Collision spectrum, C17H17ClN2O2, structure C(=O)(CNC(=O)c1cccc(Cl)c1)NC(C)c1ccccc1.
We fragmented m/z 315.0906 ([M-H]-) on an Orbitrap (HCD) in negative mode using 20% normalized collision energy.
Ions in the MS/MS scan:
```text
mz 168.0217 abund 9
mz 194.0007 abund 6
mz 203.0819 abund 18
mz 315.0893 abund 100
```
